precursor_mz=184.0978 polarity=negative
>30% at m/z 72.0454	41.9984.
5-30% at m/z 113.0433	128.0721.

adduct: [M-H]-
formula: C9H15NO3
fragments: 128.0721 C6H10NO2-, 72.0454 C3H6NO-, 41.9984 CNO-
diagnostic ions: 41.9984 = cyanate
smiles: O=C(O)C1CCCN(C(=O)CC)C1
instrument: Orbitrap ID-X
collision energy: NCE 60%
